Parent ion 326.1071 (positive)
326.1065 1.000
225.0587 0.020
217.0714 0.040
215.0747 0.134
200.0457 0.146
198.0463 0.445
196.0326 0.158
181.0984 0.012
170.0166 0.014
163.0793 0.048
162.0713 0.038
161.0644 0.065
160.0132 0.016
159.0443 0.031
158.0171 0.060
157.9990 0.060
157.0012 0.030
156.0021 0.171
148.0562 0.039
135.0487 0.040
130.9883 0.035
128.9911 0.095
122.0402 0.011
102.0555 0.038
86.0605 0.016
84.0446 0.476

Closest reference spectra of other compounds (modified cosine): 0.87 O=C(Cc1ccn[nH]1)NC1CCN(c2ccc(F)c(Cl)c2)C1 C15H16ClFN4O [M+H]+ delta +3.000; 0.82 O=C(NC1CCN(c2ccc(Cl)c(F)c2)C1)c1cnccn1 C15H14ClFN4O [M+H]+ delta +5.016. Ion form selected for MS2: [M+H]+. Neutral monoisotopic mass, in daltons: 325.0993. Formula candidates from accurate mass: C15H17ClFN3O2 (+1.5 ppm), C12H18ClF2N3O3 (-2.0 ppm), C13H22ClFNO3P (-3.6 ppm), C9H18F3NO8 (+4.2 ppm), C9H17F5N3O2P (+6.1 ppm); 54 CHNOPSFCl formulas within 10 ppm. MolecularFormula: C15H17ClFN3O2. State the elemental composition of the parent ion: C15H18ClFN3O2+. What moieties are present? amide; lactam; aniline nitrogen; benzene ring; pyrrolidine; aryl fluoride; aryl chloride. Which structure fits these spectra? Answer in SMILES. O=C1CCC(C(=O)NC2CCN(c3ccc(Cl)c(F)c3)C2)N1. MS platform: Bruker timsTOF Pro 2. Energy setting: 20/40/60 eV combined. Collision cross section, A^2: 178.7.
